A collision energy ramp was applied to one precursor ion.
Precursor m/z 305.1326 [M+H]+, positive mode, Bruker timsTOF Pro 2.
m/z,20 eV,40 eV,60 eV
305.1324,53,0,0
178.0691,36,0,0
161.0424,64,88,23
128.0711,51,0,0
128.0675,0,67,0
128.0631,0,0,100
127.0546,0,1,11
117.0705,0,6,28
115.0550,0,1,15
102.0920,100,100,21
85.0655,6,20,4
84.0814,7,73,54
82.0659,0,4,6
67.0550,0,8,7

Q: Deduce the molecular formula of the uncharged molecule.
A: C16H20N2O2S
Q: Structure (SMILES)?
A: O=C(NCCc1csc2ccccc12)N1CCCC1CO
